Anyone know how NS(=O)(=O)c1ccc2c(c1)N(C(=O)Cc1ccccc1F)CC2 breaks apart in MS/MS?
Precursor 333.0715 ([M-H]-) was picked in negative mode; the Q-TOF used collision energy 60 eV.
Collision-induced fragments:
moz: 61.970, height: 11, ion: NOS-
moz: 63.963, height: 9, ion: O2S-
moz: 78.973, height: 9, ion: HNO2S-
moz: 79.981, height: 100, ion: H2NO2S-
moz: 115.017, height: 3
moz: 115.041, height: 6
moz: 116.051, height: 11, ion: C8H6N-
moz: 117.058, height: 72, ion: C8H7N-
moz: 131.061, height: 17
moz: 132.044, height: 2, ion: C8H6NO-
moz: 133.073, height: 3
moz: 133.077, height: 13
moz: 134.061, height: 2, ion: C8H8NO-
moz: 135.025, height: 72, ion: C8H4FO-
moz: 169.021, height: 3
moz: 180.012, height: 8, ion: C8H6NO2S-
moz: 181.020, height: 22
moz: 195.024, height: 37
moz: 197.039, height: 18, ion: C8H9N2O2S-
CCS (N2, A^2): 175.0
